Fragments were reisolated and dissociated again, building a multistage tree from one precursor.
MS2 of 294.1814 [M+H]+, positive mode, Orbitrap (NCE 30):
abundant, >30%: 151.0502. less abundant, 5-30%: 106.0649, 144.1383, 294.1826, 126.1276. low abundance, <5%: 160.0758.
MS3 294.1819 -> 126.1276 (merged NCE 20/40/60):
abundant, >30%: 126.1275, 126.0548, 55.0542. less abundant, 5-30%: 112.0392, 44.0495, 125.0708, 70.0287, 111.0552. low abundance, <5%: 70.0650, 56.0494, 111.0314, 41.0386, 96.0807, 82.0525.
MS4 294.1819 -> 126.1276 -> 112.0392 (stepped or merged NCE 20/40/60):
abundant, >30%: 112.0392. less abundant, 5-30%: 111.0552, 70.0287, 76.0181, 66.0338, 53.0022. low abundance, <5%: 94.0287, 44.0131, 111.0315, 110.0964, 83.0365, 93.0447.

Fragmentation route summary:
C15H24N3O3+ -(C7H8N2O3)-> C8H16N+
Question: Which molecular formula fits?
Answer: C15H23N3O3
Question: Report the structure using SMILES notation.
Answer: COc1cc(NC(=O)N2CCC(O)CC(C)(C)C2)ccn1
